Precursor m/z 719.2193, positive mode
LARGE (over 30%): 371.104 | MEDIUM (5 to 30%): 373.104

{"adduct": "[2M+Na]+", "formula": "C17H20N2O4S", "instrument": "Bruker timsTOF Pro 2", "collision_energy": "stepped 20/40/60 eV", "ccs": "256.0"}
